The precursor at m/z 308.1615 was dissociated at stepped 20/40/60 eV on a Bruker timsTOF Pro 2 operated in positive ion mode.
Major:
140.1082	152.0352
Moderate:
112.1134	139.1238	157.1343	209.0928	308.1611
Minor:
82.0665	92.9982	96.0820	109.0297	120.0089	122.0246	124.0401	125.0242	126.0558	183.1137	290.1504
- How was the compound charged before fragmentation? [M+H]+
- Candidate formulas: C15H27ClFNS (+1.8 ppm), C15H21N3O4 (+3.3 ppm), C13H18FN7O (-4.8 ppm); 23 CHNOPSFCl formulas within 10 ppm
- Neutral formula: C15H21N3O4
- Annotate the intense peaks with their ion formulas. 157.1343 C8H17N2O+, 152.0352 C7H6NO3+, 140.1082 C8H14NO+
- Proposed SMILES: [nH]1cc(C(=O)NCC(C)N2CCCCC2=O)c(OC)cc1=O
